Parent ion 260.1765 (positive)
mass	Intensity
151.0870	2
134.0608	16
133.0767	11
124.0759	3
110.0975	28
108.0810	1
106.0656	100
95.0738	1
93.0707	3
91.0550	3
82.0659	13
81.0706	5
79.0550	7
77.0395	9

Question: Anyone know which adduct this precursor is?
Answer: [M+H]+
Question: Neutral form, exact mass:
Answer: 259.1685
Question: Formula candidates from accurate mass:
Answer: C15H21N3O (+2.9 ppm), C13H26NO2P (-3.4 ppm), C14H26ClNO (-4.1 ppm), C10H21F4N3 (+8.0 ppm), C8H18FN9 (+8.9 ppm); 6 CHNOPSFCl formulas within 10 ppm
Question: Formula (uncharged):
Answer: C15H21N3O
Question: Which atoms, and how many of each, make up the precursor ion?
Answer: C15H22N3O+
Question: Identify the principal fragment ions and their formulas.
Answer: 134.0608 C8H8NO+, 133.0767 C8H9N2+, 110.0975 C7H12N+, 106.0656 C7H8N+, 82.0659 C5H8N+
Question: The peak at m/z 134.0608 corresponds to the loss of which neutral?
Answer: C7H14N2
Question: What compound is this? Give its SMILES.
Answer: Cc1cnc(C(=O)NC2CCNC23CCC3)c(C)c1
Question: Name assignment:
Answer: N-{5-azaspiro[3.4]octan-8-yl}-3,5-dimethylpyridine-2-carboxamide
Question: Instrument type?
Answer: Bruker timsTOF Pro 2
Question: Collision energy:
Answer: 40 eV
Question: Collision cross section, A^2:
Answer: 163.3
